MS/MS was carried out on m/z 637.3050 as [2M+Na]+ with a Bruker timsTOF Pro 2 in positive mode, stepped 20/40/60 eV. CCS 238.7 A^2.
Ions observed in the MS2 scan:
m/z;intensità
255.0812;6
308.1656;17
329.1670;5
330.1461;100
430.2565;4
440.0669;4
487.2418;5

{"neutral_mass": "307.1572", "formula": "C20H21NO2", "precursor_ion": "C40H42N2NaO4+", "fragments": "330.1461 C20H21NNaO2+", "smiles": "O=C(NCC1(c2ccccc2)CC1)C1CCc2cccc(O)c21"}
